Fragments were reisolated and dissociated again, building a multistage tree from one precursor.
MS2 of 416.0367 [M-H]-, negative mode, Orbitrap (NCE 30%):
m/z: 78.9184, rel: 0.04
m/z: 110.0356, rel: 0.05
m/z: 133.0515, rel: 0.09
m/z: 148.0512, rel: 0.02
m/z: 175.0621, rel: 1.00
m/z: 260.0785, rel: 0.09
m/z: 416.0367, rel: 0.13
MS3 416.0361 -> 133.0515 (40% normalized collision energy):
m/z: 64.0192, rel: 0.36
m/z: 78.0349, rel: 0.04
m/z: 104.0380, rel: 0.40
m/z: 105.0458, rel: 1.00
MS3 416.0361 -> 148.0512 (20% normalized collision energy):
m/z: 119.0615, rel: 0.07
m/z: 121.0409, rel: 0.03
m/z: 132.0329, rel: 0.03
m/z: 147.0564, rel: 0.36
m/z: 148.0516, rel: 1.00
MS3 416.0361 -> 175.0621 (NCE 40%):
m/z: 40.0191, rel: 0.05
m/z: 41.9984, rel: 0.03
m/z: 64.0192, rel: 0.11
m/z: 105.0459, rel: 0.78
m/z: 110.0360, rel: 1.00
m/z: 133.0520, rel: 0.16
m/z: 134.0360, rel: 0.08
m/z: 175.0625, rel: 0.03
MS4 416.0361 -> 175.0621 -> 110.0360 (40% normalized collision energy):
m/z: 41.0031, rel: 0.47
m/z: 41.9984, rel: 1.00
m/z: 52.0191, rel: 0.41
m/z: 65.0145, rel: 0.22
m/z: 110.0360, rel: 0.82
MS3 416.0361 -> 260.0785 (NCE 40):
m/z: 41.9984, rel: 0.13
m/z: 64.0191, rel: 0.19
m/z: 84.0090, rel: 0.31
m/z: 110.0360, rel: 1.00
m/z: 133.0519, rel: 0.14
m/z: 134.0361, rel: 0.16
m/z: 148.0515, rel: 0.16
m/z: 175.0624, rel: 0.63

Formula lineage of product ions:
C17H15BrN5O3- -(C11H10BrNO3)-> C6H5N4-
C17H15BrN5O3- -(C10H9BrN2O2)-> C7H6N3O-
C17H15BrN5O3- -(C9H8BrNO2)-> C8H7N4O-
C17H15BrN5O3- -(C6H5Br)-> C11H10N5O3-
Which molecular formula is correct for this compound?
C17H16BrN5O3
Top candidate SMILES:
Cc1c(C(=O)NCC(O)c2cccc(Br)c2)cnn1-c1ccc(=O)[nH]n1
